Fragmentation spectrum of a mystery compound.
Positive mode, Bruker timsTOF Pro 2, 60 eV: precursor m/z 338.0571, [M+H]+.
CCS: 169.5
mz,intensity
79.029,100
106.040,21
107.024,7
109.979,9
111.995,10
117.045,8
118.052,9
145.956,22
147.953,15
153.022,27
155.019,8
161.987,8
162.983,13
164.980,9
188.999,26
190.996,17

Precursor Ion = C14H14Cl2N5O+
Formula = C14H13Cl2N5O
Rdbe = 10
Groups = amide; aniline nitrogen; pyridine; piperazine; aryl chloride
Smiles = O=C(c1cnccn1)N1CCN(c2ncc(Cl)cc2Cl)CC1
